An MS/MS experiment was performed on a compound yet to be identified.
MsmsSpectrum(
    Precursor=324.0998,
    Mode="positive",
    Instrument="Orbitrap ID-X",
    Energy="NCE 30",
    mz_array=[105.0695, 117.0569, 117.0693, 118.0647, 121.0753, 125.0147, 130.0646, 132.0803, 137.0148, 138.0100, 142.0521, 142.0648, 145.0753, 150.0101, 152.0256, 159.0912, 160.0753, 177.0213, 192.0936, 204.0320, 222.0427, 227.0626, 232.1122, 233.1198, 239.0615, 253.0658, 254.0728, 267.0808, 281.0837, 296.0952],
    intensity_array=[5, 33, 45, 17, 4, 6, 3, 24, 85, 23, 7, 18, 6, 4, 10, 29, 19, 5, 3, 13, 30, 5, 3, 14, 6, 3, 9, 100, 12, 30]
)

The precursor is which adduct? [M+H]+. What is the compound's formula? C17H14ClN5. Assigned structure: Cc1ccc(C2C=C(c3ccc(Cl)cc3)Nc3nnnn32)cc1. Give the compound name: 5-(4-chlorophenyl)-7-(4-methylphenyl)-4,7-dihydrotetraazolo[1,5-a]pyrimidine.
